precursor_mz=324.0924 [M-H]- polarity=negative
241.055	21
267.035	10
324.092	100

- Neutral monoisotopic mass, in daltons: 325.0997
- Neutral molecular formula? C16H15N5OS
- Interpreted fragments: 267.035 C13H7N4OS-; 241.055 C12H9N4S-
- Best-matching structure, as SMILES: O=C(CNc1nc(-c2ccccn2)nc2sccc12)NC1CC1
- MS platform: Orbitrap ID-X
- CE: NCE 20%
